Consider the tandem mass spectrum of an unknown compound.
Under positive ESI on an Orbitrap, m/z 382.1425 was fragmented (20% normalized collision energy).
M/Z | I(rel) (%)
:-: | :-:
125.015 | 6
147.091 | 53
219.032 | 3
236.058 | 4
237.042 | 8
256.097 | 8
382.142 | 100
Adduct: [M+H]+
Neutral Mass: 381.1356
Precursor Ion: C20H21ClN5O+
Fragments: 236.058 C11H11ClN3O+
Formula: C20H20ClN5O
Rdbe: 13
Groups: amide, aniline nitrogen, benzene ring, pyrazole, aryl chloride
Smiles: n1c(C(=O)NN=Cc2ccc(N(C)C)cc2)ccn1Cc1ccc(Cl)cc1
